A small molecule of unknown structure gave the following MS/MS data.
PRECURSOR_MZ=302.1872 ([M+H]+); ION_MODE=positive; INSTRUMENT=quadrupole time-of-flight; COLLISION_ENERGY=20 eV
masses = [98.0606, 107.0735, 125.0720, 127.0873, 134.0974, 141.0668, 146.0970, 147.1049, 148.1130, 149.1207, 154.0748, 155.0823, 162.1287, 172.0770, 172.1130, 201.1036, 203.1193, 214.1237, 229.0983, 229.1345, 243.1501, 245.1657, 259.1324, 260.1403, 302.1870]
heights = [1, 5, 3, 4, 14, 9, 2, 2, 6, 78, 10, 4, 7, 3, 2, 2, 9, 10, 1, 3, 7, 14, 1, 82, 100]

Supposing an [M+H]+ ion, M works out to 302.1872 - 1.0073 = 301.1799 Da.
16 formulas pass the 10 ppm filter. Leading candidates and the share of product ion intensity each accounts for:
C17H23N3O2 +3.0 ppm, 100%
C12H24ClN7 +5.8 ppm, 89%
C10H20FN9O +8.1 ppm, 92%
A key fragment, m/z 154.0748, matches C7H10N2O2+ derived from C17H23N3O2 and has no counterpart in C10H20FN9O.
The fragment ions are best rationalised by C17H23N3O2 (delta +3.0 ppm, RDBE 8).
Explaining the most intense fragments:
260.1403 C14H18N3O2+, loss of propene (C3H6)
162.1287 C11H16N+, loss of C6H8N2O2
154.0748 C7H10N2O2+, loss of C10H14N
149.1207 C10H15N+, loss of C7H9N2O2
148.1130 C10H14N+, loss of C7H10N2O2
141.0668 C6H9N2O2+, loss of C11H15N
134.0974 C9H12N+, loss of C8H12N2O2
Hence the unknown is n1(C)c(=O)cc(CNc2c(C)cccc2C(C)C)n(C)c1=O, corresponding to C17H23N3O2.
